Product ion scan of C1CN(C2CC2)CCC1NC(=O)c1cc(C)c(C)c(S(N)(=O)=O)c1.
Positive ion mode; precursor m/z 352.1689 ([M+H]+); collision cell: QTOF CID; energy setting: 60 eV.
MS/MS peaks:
mz,intensity,formula
103.0547,765,C8H7+
119.0497,394,
131.0498,456,C9H7O+
149.0060,627,C8H5OS+
166.0089,999,
167.0163,390,C8H7O2S+
195.0117,483,C9H7O3S+
212.0384,464,C9H10NO3S+
Ion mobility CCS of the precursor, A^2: 190.5
